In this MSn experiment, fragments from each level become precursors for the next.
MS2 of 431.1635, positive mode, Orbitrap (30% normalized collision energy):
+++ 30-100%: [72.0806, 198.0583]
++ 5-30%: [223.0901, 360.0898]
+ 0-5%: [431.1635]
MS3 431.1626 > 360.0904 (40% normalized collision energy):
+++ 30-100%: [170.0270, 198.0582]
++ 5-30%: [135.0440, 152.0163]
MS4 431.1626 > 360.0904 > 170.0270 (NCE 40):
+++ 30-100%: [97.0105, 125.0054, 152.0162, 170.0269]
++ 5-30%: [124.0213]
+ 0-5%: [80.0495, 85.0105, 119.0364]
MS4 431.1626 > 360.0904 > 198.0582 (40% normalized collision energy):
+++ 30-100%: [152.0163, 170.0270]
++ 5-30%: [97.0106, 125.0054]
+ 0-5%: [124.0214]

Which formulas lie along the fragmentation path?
C22H27N2O5S+ -(C4H9N)-> C18H18NO5S+ -(C11H10O3)-> C7H8NO2S+
C22H27N2O5S+ -(C4H9N)-> C18H18NO5S+ -(C9H6O3)-> C9H12NO2S+
Ionization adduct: [M+H]+
Formula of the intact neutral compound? C22H26N2O5S
Assigned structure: CCOC(=O)c1c(NC(=O)Cc2ccc3c(c2)OCO3)sc2c1CCN(C(C)C)C2
